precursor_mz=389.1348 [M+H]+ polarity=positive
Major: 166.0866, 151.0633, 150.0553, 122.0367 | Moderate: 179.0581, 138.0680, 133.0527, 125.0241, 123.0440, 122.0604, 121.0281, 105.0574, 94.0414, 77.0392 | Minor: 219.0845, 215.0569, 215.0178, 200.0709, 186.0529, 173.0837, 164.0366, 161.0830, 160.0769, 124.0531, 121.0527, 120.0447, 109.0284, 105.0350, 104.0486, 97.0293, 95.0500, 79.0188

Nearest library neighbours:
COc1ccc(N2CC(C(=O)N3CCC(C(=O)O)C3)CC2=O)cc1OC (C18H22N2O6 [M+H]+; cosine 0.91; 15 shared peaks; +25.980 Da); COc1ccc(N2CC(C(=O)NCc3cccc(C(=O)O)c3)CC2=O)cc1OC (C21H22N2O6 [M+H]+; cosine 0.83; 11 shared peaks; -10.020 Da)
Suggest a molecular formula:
C19H20N2O7
Top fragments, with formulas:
166.0866 C9H12NO2+; 151.0633 C8H9NO2+; 150.0553 C8H8NO2+; 138.0680 C8H10O2+; 125.0241 C6H5O3+; 123.0440 C7H7O2+; 122.0604 C7H8NO+; 122.0367 C7H6O2+
Notable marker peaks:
77.0392 = phenyl
Compound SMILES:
COc1ccc(N2CC(C(=O)NCc3ccc(C(=O)O)o3)CC2=O)cc1OC
Instrument:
Bruker timsTOF Pro 2
Which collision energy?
60 eV
CCS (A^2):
188.5
